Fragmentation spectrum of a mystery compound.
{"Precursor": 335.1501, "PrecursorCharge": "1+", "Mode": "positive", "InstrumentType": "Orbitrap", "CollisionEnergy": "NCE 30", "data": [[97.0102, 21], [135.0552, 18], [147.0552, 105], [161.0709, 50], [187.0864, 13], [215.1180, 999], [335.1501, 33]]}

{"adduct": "[M+H]+", "formula": "C19H18N4O2", "smiles": "N1(c2nc3ccccc3o2)CCC(COc2cc(C#N)ccn2)CC1"}
